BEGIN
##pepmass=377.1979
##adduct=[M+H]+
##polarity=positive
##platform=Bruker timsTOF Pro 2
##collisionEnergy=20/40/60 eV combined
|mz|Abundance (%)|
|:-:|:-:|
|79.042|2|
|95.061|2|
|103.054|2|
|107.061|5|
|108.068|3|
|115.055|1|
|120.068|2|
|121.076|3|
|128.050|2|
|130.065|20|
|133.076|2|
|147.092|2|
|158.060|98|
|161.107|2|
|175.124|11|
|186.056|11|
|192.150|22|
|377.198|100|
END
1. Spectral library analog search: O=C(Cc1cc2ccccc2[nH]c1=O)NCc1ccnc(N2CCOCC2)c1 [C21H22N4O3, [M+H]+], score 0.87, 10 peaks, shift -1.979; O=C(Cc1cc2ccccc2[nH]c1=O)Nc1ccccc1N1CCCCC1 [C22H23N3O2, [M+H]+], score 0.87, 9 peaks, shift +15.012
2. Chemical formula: C22H24N4O2
3. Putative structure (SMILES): c1(N2CCC(CNC(=O)Cc3cc4ccccc4[nH]c3=O)CC2)ccncc1
